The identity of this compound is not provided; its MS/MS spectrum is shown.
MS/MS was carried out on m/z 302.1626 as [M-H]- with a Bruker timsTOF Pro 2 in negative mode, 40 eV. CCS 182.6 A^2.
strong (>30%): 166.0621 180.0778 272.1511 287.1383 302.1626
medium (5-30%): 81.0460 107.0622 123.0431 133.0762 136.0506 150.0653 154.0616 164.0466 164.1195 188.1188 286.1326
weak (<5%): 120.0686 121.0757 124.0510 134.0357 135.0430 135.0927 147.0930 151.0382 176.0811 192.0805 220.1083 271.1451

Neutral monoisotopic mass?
303.1695
Which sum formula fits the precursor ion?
C15H20N5O2-
Note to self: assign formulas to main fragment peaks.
287.1383 C14H17N5O2-; 272.1511 C14H18N5O-; 180.0778 C8H10N3O2-; 166.0621 C7H8N3O2-; 154.0616 C6H8N3O2-; 150.0653 C7H8N3O-; 136.0506 C6H6N3O-; 107.0622 C6H7N2-
Any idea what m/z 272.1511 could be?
C14H18N5O-
So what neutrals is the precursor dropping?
CH3 (a methyl radical) to 287.1383; CH2O (formaldehyde) to 272.1511
Which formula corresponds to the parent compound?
C15H21N5O2
Determine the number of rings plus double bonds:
8
What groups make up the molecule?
phenol, methoxy, aniline nitrogen, piperidine, pyrazole, pyrimidine
SMILES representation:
COCc1nc(O)cc(N2CCC(c3c[nH]nc3C)CC2)n1
